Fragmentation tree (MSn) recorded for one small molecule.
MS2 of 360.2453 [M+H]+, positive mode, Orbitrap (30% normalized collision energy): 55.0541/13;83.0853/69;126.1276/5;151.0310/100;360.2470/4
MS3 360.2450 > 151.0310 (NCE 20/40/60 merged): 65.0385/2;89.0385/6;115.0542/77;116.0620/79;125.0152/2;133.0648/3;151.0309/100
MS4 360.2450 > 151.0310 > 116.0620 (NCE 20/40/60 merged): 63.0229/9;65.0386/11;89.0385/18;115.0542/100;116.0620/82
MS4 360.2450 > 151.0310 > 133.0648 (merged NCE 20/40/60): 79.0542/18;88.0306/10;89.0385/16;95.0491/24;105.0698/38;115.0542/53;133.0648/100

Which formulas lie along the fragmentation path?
C23H35ClN+ -(C14H27N)-> C9H8Cl+ -(Cl)-> C9H8+
1. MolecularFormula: C23H34ClN
2. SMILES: CCN(CC=Cc1ccc(C2CCCCC2)c(Cl)c1)C1CCCCC1
